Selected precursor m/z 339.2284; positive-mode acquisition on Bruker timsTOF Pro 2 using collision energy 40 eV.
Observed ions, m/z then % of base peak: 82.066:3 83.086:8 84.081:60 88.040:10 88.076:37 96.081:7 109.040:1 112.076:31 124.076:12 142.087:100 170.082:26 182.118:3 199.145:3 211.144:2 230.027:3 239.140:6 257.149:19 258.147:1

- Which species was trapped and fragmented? [M+H]+
- What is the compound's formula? C18H30N2O4
- SMILES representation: O=C(COC1CCCCC1)N1CCC(C(=O)N2CCOCC2)CC1
